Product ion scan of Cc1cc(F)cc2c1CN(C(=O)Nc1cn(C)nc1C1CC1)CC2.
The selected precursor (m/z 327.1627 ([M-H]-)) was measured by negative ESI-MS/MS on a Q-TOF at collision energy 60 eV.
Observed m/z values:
strong (>30%): 109.0469 [C7H6F-] 134.0402 [C8H5FN-] 148.0559 [C9H7FN-] 160.0563 [C10H7FN-] 162.0721 [C10H9FN-]
medium (5-30%): 95.0250 115.0546 [C9H7-] 121.0642 123.0605 [C8H8F-] 128.0497 [C9H6N-] 135.0621 [C9H8F-] 140.0489 142.0664 [C10H8N-] 147.0482 [C9H6FN-]
weak (<5%): 89.0378 [C7H5-] 89.0411 137.0756 [C9H10F-] 164.0871 [C10H11FN-]
